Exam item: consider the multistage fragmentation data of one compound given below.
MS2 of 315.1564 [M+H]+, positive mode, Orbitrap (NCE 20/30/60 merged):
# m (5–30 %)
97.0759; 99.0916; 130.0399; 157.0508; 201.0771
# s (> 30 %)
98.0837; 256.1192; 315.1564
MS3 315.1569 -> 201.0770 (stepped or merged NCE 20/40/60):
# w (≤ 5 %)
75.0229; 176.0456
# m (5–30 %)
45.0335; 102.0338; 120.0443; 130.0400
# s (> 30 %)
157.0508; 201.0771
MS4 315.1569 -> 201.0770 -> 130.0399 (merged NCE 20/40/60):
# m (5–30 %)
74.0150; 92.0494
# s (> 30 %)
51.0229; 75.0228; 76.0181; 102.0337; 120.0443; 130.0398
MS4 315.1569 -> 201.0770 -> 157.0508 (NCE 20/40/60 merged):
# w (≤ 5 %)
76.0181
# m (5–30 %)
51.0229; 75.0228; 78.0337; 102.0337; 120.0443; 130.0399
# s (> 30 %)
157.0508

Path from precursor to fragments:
C15H19N6O2+ -(C5H10N2O)-> C10H9N4O+ -(C3H5NO)-> C7H4N3+
C15H19N6O2+ -(C5H10N2O)-> C10H9N4O+ -(C2H4O)-> C8H5N4+
Question: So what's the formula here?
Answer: C15H18N6O2
Question: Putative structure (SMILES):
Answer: CNC(=O)CN1CCN(C(=O)c2nnc3ccccc3n2)CC1
